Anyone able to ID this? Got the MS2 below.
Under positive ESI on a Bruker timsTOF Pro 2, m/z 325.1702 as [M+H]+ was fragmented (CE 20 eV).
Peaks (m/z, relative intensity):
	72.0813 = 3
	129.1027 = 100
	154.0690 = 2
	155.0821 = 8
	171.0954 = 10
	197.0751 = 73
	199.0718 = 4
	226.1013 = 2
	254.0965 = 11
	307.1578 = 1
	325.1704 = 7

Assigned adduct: [M+H]+. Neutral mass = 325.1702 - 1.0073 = 324.1629 Da.
Mass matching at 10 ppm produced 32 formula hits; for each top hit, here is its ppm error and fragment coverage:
C15H24N4O2S +2.9 ppm, 97%
C14H26ClFN2O3 +4.1 ppm, 89%
C13H26FN2O4P +4.6 ppm, 63%
C12H20N8O3 -9.0 ppm, 58%
C14H26ClFN2O3 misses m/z 154.0690; C15H24N4O2S gets it as C8H12NS+.
Of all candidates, C15H24N4O2S explains the product ions best (+2.9 ppm, RDBE 6).
Can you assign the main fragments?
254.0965 C11H16N3O2S+, loss of pyrrolidine (C4H9N)
197.0751 C9H13N2OS+, loss of C6H12N2O
171.0954 C8H15N2S+, loss of C7H10N2O2
155.0821 C7H11N2O2+, loss of C8H14N2S
129.1027 C6H13N2O+, loss of C9H12N2OS
Fragment-to-structure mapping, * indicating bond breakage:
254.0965 *C(=O)CNC(=O)NCCc1csc(C(C)C)n1
197.0751 *C(=O)NCCc1csc(C(C)C)n1
171.0954 *NCCc1csc(C(C)C)n1
155.0821 *C(=O)NCC(=O)N1CCCC1
Result: 1-[2-oxo-2-(pyrrolidin-1-yl)ethyl]-3-{2-[2-(propan-2-yl)-1,3-thiazol-4-yl]ethyl}urea | C15H24N4O2S | CC(C)c1nc(CCNC(=O)NCC(=O)N2CCCC2)cs1
